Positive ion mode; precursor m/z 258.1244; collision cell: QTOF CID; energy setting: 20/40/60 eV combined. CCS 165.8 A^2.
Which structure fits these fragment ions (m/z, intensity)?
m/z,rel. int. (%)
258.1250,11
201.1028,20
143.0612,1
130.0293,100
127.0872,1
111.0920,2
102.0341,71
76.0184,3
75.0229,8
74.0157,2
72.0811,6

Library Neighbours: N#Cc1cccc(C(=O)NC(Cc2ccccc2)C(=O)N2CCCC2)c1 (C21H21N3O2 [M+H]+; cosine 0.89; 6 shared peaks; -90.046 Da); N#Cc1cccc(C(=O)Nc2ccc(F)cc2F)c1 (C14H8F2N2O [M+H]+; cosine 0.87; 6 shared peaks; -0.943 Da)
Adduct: [M+H]+
Formula: C14H15N3O2
Fragments: 201.1028 C12H13N2O+; 130.0293 C8H4NO+; 102.0341 C7H4N+
Groups: amide; lactam; nitrile; benzene ring; piperazine
Smiles: CC1CN(C(=O)c2cccc(C#N)c2)CC(=O)N1C
Name: 3-(3,4-dimethyl-5-oxopiperazine-1-carbonyl)benzonitrile
